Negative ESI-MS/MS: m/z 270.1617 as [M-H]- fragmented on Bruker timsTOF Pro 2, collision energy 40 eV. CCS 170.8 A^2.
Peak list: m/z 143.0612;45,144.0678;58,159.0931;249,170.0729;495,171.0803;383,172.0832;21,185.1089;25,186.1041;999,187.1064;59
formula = C16H21N3O
name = (1s,3r)-1-methyl-3-{[6-(propan-2-yl)quinazolin-4-yl]amino}cyclobutan-1-ol
smiles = CC(C)c1ccc2ncnc(NC3CC(C)(O)C3)c2c1
